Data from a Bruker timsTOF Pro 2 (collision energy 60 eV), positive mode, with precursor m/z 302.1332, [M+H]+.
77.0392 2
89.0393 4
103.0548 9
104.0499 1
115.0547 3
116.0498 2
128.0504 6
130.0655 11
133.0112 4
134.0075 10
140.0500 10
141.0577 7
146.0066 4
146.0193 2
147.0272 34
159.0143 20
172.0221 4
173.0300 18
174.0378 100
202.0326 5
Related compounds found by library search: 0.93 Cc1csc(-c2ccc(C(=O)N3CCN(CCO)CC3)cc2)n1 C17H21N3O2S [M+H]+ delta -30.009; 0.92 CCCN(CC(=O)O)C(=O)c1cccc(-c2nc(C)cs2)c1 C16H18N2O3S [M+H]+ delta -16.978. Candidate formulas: C13H17F6N (-2.0 ppm), C16H19N3OS (+3.5 ppm), C17H20NO2P (+9.2 ppm); 31 CHNOPSFCl formulas within 10 ppm. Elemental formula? C16H19N3OS. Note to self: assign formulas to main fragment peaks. 174.0378 C10H8NS+, 173.0300 C10H7NS+, 159.0143 C9H5NS+, 140.0500 C10H6N+, 130.0655 C9H8N+. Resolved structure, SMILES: Cc1csc(-c2ccc(C(=O)N3CCN(C)CC3)cc2)n1. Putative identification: 1-methyl-4-[4-(4-methyl-1,3-thiazol-2-yl)benzoyl]piperazine.
